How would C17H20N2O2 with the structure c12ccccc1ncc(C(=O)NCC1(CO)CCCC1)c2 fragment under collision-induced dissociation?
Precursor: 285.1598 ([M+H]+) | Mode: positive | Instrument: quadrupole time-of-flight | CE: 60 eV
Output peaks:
77.039 131 C6H5+
101.039 121
102.046 87
103.055 207
128.050 999 C9H6N+
129.058 658 C9H7N+
130.066 967 C9H8N+
146.061 124
155.061 48 C10H7N2+
158.061 253 C10H8NO+
173.072 193 C10H9N2O+
